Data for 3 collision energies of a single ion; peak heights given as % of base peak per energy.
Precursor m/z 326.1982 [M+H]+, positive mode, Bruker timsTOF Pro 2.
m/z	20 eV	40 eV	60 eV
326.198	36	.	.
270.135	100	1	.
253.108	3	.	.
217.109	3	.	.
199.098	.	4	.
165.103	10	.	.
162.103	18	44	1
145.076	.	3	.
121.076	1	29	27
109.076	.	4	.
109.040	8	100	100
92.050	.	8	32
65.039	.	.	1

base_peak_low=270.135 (C14H16N5O+); base_peak_high=109.040 (C5H5N2O+)
Give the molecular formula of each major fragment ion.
270.135 C14H16N5O+, 162.103 C9H12N3+, 121.076 C7H9N2+, 109.040 C5H5N2O+, 92.050 C6H6N+
So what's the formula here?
C18H23N5O
Write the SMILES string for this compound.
Cc1cc(C(=O)N(CCC#N)Cc2ccccn2)nn1C(C)(C)C
Name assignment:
1-tert-butyl-N-(2-cyanoethyl)-5-methyl-N-[(pyridin-2-yl)methyl]-1H-pyrazole-3-carboxamide
